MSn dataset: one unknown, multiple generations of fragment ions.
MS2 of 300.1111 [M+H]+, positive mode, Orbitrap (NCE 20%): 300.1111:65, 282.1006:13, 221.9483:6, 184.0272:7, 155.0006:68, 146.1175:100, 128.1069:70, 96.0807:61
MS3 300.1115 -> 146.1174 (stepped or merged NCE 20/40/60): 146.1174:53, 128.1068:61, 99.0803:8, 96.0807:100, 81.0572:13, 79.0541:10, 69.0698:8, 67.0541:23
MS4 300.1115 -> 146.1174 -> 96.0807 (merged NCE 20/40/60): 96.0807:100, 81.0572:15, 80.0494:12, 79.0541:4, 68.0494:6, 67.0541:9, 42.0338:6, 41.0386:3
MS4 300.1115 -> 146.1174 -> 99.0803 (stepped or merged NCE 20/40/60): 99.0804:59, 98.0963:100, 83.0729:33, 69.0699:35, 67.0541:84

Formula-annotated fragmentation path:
C13H19ClN3O3+ -(C6H3ClN2O)-> C7H16NO2+ -(CH6O2)-> C6H10N+
C13H19ClN3O3+ -(C6H3ClN2O)-> C7H16NO2+ -(CH5NO)-> C6H11O+
Molecular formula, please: C13H18ClN3O3
Identify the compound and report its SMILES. COCC1(O)CCN(C(=O)Nc2ccc(Cl)cn2)CC1
